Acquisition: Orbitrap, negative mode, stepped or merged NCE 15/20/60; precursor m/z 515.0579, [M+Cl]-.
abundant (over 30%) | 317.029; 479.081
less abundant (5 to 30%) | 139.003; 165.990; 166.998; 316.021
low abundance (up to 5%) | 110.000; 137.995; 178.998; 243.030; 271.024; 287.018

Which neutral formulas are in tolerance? C21H20O13 (-3.9 ppm), C21H14ClFN8O3 (+4.9 ppm), C24H21N2O5PS (-5.0 ppm); 246 CHNOPSFCl formulas within 5 ppm. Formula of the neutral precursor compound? C21H20O13. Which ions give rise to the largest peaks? 479.081 C21H19O13-. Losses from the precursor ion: ClH (hydrogen chloride) to 479.081. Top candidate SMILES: O=c1c(O)c(-c2ccc(O)c(O)c2)oc2cc(OC3OC(CO)C(O)C(O)C3O)c(O)c(O)c12. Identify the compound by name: Quercetagitrin. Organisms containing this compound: Tagetes erecta, Achillea biebersteinii and 7 more.
